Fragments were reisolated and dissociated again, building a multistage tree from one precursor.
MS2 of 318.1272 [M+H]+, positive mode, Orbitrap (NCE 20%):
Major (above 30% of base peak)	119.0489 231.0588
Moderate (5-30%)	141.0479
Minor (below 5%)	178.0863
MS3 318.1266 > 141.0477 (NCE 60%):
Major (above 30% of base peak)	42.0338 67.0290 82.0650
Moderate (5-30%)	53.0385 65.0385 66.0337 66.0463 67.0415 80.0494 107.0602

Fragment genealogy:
C16H20N3O2S+ -(C10H11NO2)-> C6H9N2S+
Q: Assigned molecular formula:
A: C16H19N3O2S
Q: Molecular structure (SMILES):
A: Cc1cccc(C(=O)Nc2ncc(CN3CCOCC3)s2)c1
Q: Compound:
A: 3-methyl-N-[5-(4-morpholinylmethyl)-1,3-thiazol-2-yl]benzamide
